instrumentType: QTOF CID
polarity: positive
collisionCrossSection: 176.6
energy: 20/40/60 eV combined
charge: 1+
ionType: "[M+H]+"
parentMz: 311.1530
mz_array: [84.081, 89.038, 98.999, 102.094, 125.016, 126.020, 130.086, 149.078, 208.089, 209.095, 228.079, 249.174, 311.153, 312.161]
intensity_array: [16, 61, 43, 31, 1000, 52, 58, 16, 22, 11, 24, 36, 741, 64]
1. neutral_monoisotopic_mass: 310.1448
2. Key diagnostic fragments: 125.016 = chlorobenzyl
3. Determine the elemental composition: C16H23ClN2O2
4. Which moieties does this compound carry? carboxylic acid; tertiary amine; benzene ring; piperidine; aryl chloride
5. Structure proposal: C1(N(CC)CC(=O)O)CCN(Cc2ccc(Cl)cc2)CC1
